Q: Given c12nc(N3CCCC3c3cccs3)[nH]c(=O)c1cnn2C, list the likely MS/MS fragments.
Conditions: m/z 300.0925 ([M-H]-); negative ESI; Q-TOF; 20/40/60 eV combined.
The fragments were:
{"moz": [300.0930, 266.1054, 164.0579, 143.0617, 216.0888, 149.0463, 123.0271, 149.0154],
 "intensity": [100, 54, 28, 25, 15, 6, 3, 2]}
CCS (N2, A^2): 172.8
